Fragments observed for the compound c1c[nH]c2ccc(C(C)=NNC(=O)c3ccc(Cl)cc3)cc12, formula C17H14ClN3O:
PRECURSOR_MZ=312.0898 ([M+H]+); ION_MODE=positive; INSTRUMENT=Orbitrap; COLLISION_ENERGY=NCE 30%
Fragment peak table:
strong (>30%): 157.0760 [C10H9N2+]
medium (5-30%): 144.0556 134.0600
weak (<5%): 312.0898 [C17H15ClN3O+] 138.9945 [C7H4ClO+]
